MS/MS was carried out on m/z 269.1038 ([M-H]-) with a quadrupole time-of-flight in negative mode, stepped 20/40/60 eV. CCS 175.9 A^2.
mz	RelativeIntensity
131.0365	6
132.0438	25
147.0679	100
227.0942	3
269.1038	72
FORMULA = C14H14N4O2
GROUPS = pyridine, furan, pyrazole
SMILES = c1(=NC(=O)c2cc(C)oc2C)ccnc2n(C)[nH]cc1-2
